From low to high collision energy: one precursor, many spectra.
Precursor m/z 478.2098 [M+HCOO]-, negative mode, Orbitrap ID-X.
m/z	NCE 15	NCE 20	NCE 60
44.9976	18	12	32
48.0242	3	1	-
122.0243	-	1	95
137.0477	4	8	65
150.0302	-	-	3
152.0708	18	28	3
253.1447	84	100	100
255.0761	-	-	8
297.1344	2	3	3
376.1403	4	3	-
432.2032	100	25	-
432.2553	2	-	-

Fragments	432.2032 C24H26N5O3-
Formula	C24H27N5O3
Name	3-(2,4-DIMETHOXYPHENYL)-1-{3-[6-(PIPERIDIN-1-YL)PYRIDAZIN-3-YL]PHENYL}UREA
Smiles	COc1ccc(NC(=O)Nc2cccc(-c3ccc(N4CCCCC4)nn3)c2)c(OC)c1
